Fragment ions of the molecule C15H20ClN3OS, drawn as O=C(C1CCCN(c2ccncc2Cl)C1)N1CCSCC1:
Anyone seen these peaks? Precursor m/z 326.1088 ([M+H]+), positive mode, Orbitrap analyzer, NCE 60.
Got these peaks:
67.0540 <72%> <C5H7+>; 69.0333 <35%> <C4H5O+>; 95.0489 <35%> <C6H7O+>; 116.0527 <52%> <C5H10NS+>
141.0212 <35%> <C6H6ClN2+>; 187.0864 <41%> <C11H11N2O+>; 195.0682 <100%> <C10H12ClN2+>; 326.1085 <49%> <C15H21ClN3OS+>
